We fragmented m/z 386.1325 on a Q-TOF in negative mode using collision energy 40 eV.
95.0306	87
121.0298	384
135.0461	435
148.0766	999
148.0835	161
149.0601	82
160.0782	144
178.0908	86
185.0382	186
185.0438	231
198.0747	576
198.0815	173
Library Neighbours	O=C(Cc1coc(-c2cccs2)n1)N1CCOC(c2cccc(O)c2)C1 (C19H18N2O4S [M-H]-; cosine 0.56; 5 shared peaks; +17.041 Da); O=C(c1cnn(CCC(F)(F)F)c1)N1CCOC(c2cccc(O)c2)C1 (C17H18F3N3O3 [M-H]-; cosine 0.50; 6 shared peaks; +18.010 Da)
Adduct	[M-H]-
Candidate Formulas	C15H31ClNO4PS (-0.6 ppm), C20H19F2N3O3 (+0.8 ppm), C18H16F3N7 (-5.6 ppm), C16H25ClF3NO4 (-6.8 ppm); 107 CHNOPSFCl formulas within 10 ppm
Formula	C20H19F2N3O3
Fragments	198.0747 C10H10F2NO-; 148.0766 C9H10NO-; 121.0298 C7H5O2-
Rdbe	12
Smiles	N#Cc1cccc(CNC(=O)N2CCOC(c3cccc(OC(F)F)c3)C2)c1
